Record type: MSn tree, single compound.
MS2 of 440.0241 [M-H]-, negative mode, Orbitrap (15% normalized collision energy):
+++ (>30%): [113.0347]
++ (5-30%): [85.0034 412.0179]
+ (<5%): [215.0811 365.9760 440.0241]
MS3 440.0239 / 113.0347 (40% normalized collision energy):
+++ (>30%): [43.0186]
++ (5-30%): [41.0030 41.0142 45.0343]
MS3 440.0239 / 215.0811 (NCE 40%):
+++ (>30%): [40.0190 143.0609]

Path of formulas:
C20H15BrN3O4-, minus C16H10BrNO2 gives C4H5N2O2-
C20H15BrN3O4-, minus C8H4BrNO2 gives C12H11N2O2-
{"formula": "C20H16BrN3O4", "smiles": "CCOC(=O)C1=NNC2(c3ccccc3)C(=O)N(c3cccc(Br)c3)C(=O)C12"}
